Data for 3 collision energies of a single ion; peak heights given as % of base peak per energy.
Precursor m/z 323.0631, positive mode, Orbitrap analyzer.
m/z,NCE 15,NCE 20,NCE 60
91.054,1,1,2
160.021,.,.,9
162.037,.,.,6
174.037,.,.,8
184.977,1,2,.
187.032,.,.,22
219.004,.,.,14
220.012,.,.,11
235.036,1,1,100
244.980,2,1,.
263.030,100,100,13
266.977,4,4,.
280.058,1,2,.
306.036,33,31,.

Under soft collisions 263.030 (C12H11N2OS2+) leads; under hard collisions 235.036 (C11H11N2S2+) leads.
What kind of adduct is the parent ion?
[M+H]+
Main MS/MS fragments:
306.036 C13H12N3O2S2+, 263.030 C12H11N2OS2+, 235.036 C11H11N2S2+, 220.012 C10H8N2S2+, 219.004 C10H7N2S2+, 187.032 C10H7N2S+
Composition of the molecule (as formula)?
C13H14N4O2S2
Structure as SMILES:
C1CCc2c(sc3ncnc(SCC(=O)NC(N)=O)c23)C1
